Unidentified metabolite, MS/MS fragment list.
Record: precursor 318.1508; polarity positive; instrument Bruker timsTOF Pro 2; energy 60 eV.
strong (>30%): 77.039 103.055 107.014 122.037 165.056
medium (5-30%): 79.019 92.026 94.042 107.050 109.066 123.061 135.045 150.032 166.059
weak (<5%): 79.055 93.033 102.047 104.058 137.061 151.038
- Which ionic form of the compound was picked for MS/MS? [M+H]+
- Which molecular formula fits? C18H20FNO3
- Tentative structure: COc1ccc(C(=O)N(C)CCc2ccccc2F)c(OC)c1
